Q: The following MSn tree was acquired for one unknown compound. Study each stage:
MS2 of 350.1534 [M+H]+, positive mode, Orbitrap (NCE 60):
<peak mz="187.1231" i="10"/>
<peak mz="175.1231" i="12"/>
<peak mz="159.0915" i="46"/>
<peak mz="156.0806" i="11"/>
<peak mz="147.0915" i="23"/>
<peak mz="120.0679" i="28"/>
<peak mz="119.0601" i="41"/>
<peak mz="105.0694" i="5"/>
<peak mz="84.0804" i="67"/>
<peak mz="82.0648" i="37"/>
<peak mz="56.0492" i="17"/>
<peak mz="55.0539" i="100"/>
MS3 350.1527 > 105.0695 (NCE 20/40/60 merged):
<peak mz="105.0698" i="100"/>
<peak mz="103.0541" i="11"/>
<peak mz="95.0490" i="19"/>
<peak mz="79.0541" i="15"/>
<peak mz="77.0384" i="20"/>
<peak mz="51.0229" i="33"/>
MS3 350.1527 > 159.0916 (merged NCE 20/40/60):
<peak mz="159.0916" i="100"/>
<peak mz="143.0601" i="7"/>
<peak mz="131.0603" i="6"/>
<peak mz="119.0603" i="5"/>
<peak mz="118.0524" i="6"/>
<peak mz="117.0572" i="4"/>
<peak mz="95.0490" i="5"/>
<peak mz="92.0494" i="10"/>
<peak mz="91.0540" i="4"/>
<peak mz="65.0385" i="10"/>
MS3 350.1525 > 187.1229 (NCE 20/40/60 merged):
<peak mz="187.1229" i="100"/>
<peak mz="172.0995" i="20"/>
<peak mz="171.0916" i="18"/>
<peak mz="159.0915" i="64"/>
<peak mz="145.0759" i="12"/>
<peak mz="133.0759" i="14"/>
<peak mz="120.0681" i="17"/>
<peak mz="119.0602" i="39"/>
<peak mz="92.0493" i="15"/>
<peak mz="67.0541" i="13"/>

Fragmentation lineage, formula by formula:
C17H24N3O3S+ -(C7H13NO3S)-> C10H11N2+
C17H24N3O3S+ -(C5H9NO3S)-> C12H15N2+
Molecular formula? C17H23N3O3S. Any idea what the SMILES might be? CN1c2ccccc2N(C2CCN(C(=O)C3CCC3)CC2)S1(=O)=O.
